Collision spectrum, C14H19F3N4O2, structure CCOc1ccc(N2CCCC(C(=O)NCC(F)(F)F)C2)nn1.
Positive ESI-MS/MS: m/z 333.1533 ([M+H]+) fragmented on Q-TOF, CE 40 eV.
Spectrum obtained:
# +++ (above 30% of base peak)
178.0983 206.0934 [C10H12N3O2+] 234.1247 [C12H16N3O2+]
# ++ (5-30%)
94.0662 113.0357 124.0515 141.0668 150.0669 188.0828 194.0799 [C8H11F3NO+] 206.1299
# + (below 5%)
138.0670
CCS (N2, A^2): 172.6
